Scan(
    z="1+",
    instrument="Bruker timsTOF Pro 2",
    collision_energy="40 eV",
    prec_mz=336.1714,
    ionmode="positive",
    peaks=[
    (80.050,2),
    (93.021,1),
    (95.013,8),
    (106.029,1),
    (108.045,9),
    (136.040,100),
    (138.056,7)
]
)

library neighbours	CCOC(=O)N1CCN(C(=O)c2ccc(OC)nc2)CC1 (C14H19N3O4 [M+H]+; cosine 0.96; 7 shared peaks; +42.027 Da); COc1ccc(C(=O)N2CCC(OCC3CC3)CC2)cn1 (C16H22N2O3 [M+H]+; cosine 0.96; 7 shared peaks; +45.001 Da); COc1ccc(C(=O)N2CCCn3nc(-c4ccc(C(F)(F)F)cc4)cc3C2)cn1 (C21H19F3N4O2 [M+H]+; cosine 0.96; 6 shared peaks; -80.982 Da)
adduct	[M+H]+
formula	C20H21N3O2
fragments	138.056 C7H8NO2+; 136.040 C7H6NO2+; 108.045 C6H6NO+
smiles	c1[nH]c2ccccc2c1C1CCN(C(=O)c2ccc(OC)nc2)CC1
